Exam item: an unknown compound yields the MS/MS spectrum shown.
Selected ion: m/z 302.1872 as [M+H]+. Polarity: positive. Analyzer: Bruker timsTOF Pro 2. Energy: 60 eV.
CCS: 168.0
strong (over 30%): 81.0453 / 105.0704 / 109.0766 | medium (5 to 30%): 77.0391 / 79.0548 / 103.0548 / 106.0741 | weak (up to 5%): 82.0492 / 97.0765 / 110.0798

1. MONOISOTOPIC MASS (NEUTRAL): 301.1790
2. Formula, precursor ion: C17H24N3O2+
3. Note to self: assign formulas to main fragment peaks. 109.0766 C6H9N2+, 105.0704 C8H9+, 103.0548 C8H7+, 81.0453 C4H5N2+, 79.0548 C6H7+, 77.0391 C6H5+
4. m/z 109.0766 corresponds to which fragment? C6H9N2+
5. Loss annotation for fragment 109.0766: C11H15NO2
6. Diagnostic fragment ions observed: 77.0391 = phenyl
7. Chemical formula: C17H23N3O2
8. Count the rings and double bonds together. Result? 8
9. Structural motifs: carboxylic acid, tertiary amine, benzene ring, imidazole
10. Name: 3-{[(1-ethyl-1H-imidazol-2-yl)methyl][(3-methylphenyl)methyl]amino}propanoic acid
11. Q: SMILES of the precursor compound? CCn1ccnc1CN(CCC(=O)O)Cc1cccc(C)c1
